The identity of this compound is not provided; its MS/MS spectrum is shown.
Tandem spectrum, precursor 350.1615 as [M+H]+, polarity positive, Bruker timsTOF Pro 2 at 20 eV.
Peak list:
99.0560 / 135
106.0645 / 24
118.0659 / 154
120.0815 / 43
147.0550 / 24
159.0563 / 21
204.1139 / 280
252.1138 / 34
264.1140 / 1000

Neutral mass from [M+H]+: 350.1615 - 1.0073 = 349.1542 Da.
Mass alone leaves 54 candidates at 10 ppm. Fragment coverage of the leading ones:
C19H19N5O2 +1.0 ppm, 100%
C14H22F3N5S -1.7 ppm, 97%
C14H19F4N5O +4.7 ppm, 99%
Fragment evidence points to C19H19N5O2; deviation +1.0 ppm, 13 rings plus double bonds.
Can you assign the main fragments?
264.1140 C16H14N3O+, loss of C3H6N2O
252.1138 C15H14N3O+, loss of C4H6N2O
204.1139 C11H14N3O+, loss of C8H6N2O
120.0815 C8H10N+, loss of C11H10N4O2
118.0659 C8H8N+, loss of C11H12N4O2
99.0560 C4H7N2O+, loss of C15H13N3O
Substructures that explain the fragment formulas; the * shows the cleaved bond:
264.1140 *Cc1ccccc1NCc1nnc(-c2ccccc2)o1
252.1138 *c1ccccc1NCc1nnc(-c2ccccc2)o1
204.1139 *CNc1ccccc1CN1CCNC1=O
120.0815 *CNc1ccccc1C*
ID: O=C1NCCN1Cc1ccccc1NCc1nnc(-c2ccccc2)o1  FORMULA: C19H19N5O2
